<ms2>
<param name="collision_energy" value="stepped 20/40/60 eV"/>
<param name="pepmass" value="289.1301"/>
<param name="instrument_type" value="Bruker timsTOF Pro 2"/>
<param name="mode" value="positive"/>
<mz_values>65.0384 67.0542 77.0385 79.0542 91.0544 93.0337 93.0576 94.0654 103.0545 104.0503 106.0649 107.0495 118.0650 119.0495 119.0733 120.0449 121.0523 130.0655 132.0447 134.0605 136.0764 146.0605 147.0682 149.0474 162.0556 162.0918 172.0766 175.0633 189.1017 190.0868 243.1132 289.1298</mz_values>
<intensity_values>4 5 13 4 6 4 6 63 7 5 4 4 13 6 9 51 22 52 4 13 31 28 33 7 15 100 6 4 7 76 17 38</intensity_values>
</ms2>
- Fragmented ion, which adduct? [M+H]+
- Molecular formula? C14H16N4O3
- Name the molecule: 3-[4-(hydroxymethyl)-1H-1,2,3-triazol-1-yl]-1-(2-methoxyphenyl)pyrrolidin-2-one
- Can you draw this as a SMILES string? COc1ccccc1N1CCC(n2cc(CO)nn2)C1=O
